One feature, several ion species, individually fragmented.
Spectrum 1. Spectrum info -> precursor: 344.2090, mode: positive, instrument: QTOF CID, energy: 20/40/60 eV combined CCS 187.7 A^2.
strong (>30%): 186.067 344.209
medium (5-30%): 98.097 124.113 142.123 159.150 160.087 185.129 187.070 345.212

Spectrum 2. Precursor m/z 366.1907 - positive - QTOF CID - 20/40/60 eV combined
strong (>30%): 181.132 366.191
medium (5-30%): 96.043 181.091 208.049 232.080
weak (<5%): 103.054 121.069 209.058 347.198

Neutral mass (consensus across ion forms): 343.2017 from 344.2090 as [M+H]+, 343.2015 from 366.1907 as [M+Na]+
1. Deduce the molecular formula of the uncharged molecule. C18H25N5O2
2. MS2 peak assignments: from the [M+H]+ precursor, 186.067 C10H8N3O+; 185.129 C9H17N2O2+; 159.150 C8H19N2O+; 142.123 C8H16NO+; 98.097 C6H12N+
3. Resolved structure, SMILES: O=C(NCC(O)CN1CCCCC1)Nc1ccn(-c2ccccc2)n1
